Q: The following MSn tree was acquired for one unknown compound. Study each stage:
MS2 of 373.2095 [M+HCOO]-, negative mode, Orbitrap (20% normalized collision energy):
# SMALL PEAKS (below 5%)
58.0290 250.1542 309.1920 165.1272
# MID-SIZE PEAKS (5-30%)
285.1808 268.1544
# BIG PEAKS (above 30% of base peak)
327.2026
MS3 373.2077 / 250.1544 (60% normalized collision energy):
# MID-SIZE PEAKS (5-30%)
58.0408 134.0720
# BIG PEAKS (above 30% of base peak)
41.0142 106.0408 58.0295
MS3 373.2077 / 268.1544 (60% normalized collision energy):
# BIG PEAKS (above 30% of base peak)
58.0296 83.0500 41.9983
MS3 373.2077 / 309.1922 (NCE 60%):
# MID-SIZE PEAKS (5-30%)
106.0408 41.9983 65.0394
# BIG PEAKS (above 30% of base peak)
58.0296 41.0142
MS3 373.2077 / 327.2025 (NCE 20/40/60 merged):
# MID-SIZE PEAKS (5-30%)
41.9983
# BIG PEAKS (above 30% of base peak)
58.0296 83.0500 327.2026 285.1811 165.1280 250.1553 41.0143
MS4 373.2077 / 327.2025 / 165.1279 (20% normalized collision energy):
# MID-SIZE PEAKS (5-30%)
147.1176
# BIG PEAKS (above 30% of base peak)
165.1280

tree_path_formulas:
C16H29N4O6-, minus C3H9NO4 gives C13H20N3O2-
C16H29N4O6-, minus C2H7N3O2 gives C14H22NO4-
C16H29N4O6-, minus CH4O3 gives C15H25N4O3-
C16H29N4O6-, minus CH2O2 gives C15H27N4O4-, minus C4H10N4O3 gives C11H17O-
{"formula": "C15H28N4O4", "class": "Carboxylic acids and derivatives / Amino acids, peptides, and analogues", "name": "Peramivir", "smiles": "CCC(CC)C(NC(C)=O)C1C(N=C(N)N)CC(C(=O)O)C1O"}
